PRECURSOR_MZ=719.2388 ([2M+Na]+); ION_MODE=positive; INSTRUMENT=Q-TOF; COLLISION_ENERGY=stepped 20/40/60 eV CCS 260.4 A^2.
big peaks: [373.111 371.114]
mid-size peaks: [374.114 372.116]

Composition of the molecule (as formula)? C18H21ClN2O3.
